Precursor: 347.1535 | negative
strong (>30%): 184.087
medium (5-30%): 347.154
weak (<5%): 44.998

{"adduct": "[M-H]-", "formula": "C17H24N4O2S", "rdbe": "8", "smiles": "c1ccnc(-c2cc(C3CC3)n(CCNS(=O)(=O)CCCC)n2)c1", "instrument": "Orbitrap ID-X", "collision_energy": "NCE 30%"}
